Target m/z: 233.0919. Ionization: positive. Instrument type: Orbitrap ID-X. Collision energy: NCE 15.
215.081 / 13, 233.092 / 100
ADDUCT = [M+H]+
NEUTRAL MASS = 232.0848
CANDIDATE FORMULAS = C12H12N2O3 (-0.7 ppm), C9H16ClF3O (+1.9 ppm), C8H16F3O2P (+2.7 ppm); 8 CHNOPSFCl formulas within 5 ppm
FORMULA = C12H12N2O3
FRAGMENTS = 215.081 C12H11N2O2+
GROUPS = carboxylic acid; methoxy; benzene ring; pyrazole
SMILES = COc1ccc(C)cc1-n1ccc(C(=O)O)n1
